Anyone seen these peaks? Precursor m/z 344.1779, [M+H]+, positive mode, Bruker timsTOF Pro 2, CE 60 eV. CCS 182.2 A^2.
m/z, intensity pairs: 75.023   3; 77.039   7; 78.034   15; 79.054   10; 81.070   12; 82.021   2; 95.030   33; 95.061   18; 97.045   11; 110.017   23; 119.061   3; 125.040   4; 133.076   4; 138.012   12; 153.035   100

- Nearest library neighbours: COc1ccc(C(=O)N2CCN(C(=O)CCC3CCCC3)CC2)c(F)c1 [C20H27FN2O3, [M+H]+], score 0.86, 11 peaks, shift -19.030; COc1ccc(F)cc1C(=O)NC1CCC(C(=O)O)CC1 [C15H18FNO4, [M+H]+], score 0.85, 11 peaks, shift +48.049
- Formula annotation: C19H22FN3O2
- Write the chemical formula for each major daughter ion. 153.035 C8H6FO2+, 97.045 C6H6F+, 95.061 C5H7N2+, 95.030 C6H4F+, 81.070 C6H9+, 79.054 C6H7+, 78.034 C5H4N+, 77.039 C6H5+
- Which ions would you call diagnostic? 77.039 = phenyl
- Tentative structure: C1CC(Nc2ccccn2)CCC1NC(=O)c1cc(F)ccc1OC
